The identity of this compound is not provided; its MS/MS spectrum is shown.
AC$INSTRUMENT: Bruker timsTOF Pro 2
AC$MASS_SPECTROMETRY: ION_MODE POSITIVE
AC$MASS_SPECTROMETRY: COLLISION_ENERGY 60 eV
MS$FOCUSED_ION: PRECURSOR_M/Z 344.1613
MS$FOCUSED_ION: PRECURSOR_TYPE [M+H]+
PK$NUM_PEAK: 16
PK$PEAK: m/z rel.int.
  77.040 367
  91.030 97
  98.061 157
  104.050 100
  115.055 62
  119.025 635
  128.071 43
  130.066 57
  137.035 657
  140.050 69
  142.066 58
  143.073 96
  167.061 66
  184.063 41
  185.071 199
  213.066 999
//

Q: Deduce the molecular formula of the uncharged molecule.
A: C18H21N3O4
Q: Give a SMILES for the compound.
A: COCC1COCCN1C(=O)Nc1ccnc(Oc2ccccc2)c1
Q: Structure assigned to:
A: 3-(methoxymethyl)-N-(2-phenoxypyridin-4-yl)morpholine-4-carboxamide
